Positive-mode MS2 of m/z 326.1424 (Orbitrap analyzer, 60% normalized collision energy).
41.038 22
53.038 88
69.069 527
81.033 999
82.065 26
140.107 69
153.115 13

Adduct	[M+H]+
Formula	C16H23NO4S
Precursor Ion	C16H24NO4S+
Smiles	O=C(C1CCCC1)N1CCC(S(=O)(=O)Cc2ccco2)CC1
